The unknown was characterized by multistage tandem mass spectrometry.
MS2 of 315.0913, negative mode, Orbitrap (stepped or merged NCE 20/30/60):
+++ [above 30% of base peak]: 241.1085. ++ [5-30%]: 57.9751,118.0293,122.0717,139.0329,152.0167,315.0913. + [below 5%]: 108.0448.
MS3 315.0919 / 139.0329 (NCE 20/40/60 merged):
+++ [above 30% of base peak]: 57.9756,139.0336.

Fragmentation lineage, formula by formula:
C15H15N4O2S-, minus C9H8N2O2 gives C6H7N2S-
{"adduct": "[M-H]-", "formula": "C15H16N4O2S", "smiles": "Cc1cc(C)nc(SCC(=O)Nc2oc(C)c(C)c2C#N)n1"}
